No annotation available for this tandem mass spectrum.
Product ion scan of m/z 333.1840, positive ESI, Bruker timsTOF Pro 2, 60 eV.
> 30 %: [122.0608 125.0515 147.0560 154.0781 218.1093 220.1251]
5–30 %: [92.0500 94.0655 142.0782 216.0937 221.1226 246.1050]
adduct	[M+H]+
formula	C16H21FN6O
name	2-(dimethylamino)-6-[1-(5-fluoro-2,6-dimethylpyrimidin-4-yl)pyrrolidin-3-yl]pyrimidin-4-ol
smiles	Cc1nc(C)c(F)c(N2CCC(c3cc(O)nc(N(C)C)n3)C2)n1
